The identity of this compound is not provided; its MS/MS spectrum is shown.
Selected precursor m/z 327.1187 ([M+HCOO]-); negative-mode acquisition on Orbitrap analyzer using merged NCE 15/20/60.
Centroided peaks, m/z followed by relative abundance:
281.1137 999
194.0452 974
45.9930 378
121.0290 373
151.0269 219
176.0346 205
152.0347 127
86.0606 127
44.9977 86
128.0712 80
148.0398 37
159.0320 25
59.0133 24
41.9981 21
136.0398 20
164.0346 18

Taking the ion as [M+HCOO]-, the neutral mass is 327.1187 - 44.9982 = 282.1205 Da.
5 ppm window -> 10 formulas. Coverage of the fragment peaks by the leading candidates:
C14H19FN2OS +1.0 ppm, 47%
C11H20F2N2O2S -3.0 ppm, 46%
C13H18N2O5 -3.8 ppm, 100%
C9H14F4N6 -3.9 ppm, 57%
The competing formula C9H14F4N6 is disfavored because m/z 194.0452, explained by C13H18N2O5 as C9H8NO4-, is not a subformula ion of it.
Formula C13H18N2O5 matches the most product ion signal (-3.8 ppm, 6 rings plus double bonds).
Peak-by-peak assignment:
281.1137 C13H17N2O5-, loss of formic acid from the adduct (CH2O2)
194.0452 C9H8NO4-, loss of C5H11NO3
176.0346 C9H6NO3-, loss of C5H13NO4
152.0347 C7H6NO3-, loss of C7H13NO4
151.0269 C7H5NO3-, loss of C7H14NO4
121.0290 C7H5O2-, loss of C7H14N2O5
45.9930 NO2-, loss of C14H19NO5
Rough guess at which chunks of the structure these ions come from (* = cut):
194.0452 *C(CO)C(O)c1ccc([N+](=O)[O-])cc1
152.0347 *C(O)c1ccc([N+](=O)[O-])cc1
151.0269 *C(O)c1ccc([N+](=O)[O-])cc1
Identity: Corynecin III, C13H18N2O5, structure [O-][N+](=O)c1ccc(C(O)C(CO)NC(=O)C(C)C)cc1.
Which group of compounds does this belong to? Benzenoids / Benzene and substituted derivatives
